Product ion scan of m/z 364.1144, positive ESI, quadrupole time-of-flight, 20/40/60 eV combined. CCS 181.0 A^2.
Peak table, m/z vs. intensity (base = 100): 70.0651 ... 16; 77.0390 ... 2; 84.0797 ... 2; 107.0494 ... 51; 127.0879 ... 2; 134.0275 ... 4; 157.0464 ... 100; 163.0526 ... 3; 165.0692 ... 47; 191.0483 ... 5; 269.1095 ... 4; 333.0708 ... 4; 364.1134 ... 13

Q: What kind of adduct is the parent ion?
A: [M+H]+
Q: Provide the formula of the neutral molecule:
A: C14H19F2N3O4S
Q: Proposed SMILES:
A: CNS(=O)(=O)C1CCN(C(=O)NCc2ccc(OC(F)F)cc2)C1
